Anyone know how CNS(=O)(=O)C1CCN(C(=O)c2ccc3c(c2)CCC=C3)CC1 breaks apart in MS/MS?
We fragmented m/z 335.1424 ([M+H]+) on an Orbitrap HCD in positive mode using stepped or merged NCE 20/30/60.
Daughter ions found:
strong (>30%): 157.065 [C11H9O+]
medium (5-30%): 128.062 [C10H8+] 147.081 129.070 [C10H9+]
weak (<5%): 335.143 [C17H23N2O3S+] 145.065 [C10H9O+] 155.061
